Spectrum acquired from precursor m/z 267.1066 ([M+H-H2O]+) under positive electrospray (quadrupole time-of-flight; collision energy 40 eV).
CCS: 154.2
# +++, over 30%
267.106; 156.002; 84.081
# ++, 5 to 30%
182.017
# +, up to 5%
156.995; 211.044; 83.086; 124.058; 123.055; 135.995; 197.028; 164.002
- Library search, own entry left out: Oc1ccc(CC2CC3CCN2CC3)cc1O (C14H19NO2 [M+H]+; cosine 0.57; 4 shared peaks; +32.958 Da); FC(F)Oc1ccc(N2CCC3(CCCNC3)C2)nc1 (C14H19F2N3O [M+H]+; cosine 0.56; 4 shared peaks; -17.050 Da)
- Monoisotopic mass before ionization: 284.1092
- Formula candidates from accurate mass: C9H15F3N4O3 (+0.9 ppm), C14H18ClFN2O (+2.5 ppm), C12H23ClFO2P (-3.3 ppm), C12H14F2N4O2 (+4.9 ppm), C17H14F2N2 (-9.2 ppm); 30 CHNOPSFCl formulas within 10 ppm
- What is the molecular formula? C14H18ClFN2O
- Which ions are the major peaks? 211.044 C10H9ClFN2+, 182.017 C9H6ClFN+, 156.002 C7H4ClFN+, 84.081 C5H10N+
- Best-matching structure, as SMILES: NCCC1CCCCN1C(=O)c1cccc(F)c1Cl
